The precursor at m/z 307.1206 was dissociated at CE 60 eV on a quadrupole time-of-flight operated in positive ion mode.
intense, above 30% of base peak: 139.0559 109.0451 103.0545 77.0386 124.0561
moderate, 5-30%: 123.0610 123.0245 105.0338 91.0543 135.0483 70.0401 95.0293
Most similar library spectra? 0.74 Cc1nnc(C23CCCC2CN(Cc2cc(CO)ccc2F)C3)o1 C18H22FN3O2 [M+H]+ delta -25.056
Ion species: [M+H]+
Possible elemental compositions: C7H21ClFN6O2P (-1.0 ppm), C14H15FN4O3 (+1.6 ppm), C10H19F4N2O2P (+4.2 ppm), C9H21F2N2O5P (-7.5 ppm); 45 CHNOPSFCl formulas within 10 ppm
Based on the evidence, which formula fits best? C14H15FN4O3
Any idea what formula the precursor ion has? C14H16FN4O3+
Which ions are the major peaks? 139.0559 C8H8FO+, 124.0561 C7H7FN+, 109.0451 C7H6F+, 103.0545 C8H7+, 77.0386 C6H5+
Report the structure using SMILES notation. COC(=O)C(NC(=O)C(C)n1cncn1)c1ccccc1F
Library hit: methyl 2-(2-fluorophenyl)-2-[2-(1H-1,2,4-triazol-1-yl)propanamido]acetate
